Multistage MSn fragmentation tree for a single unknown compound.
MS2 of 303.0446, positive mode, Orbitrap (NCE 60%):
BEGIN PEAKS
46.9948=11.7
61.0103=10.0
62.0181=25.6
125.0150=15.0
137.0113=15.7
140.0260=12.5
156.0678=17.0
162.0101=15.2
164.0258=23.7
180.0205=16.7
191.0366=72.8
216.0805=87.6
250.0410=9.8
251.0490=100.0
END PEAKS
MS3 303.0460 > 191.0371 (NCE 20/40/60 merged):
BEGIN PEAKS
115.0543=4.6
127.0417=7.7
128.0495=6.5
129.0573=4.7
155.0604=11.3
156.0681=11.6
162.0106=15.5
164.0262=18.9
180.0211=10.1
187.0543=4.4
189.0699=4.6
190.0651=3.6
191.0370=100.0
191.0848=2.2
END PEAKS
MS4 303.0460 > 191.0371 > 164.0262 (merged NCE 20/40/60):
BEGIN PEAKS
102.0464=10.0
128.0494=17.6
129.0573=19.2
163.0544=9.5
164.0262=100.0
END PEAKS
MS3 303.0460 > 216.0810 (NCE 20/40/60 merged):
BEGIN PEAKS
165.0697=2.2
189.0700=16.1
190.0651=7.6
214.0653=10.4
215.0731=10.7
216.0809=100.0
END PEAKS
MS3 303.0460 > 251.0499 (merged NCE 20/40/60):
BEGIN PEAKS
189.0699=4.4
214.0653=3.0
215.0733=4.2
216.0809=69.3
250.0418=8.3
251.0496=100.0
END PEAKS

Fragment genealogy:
C16H13Cl2N2+ -(C6H5Cl)-> C10H8ClN2+ -(CHN)-> C9H7ClN+
C16H13Cl2N2+ -(Cl2H3N)-> C16H10N+
C16H13Cl2N2+ -(ClH3N)-> C16H10ClN+
Precursor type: [M+H]+. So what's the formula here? C16H12Cl2N2. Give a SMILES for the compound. Nc1nc2cc(Cl)ccc2cc1Cc1ccc(Cl)cc1.
